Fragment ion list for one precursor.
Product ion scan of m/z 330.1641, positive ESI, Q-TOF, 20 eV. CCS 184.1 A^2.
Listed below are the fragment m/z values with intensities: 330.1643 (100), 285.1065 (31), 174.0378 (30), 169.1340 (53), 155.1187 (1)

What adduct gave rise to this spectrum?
[M+H]+
Which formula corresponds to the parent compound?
C18H23N3OS
Which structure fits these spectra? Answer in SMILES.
CN(C)C(=O)C1CCN(Cc2ncc(-c3ccccc3)s2)CC1
Identified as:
N,N-dimethyl-1-[(5-phenyl-1,3-thiazol-2-yl)methyl]piperidine-4-carboxamide
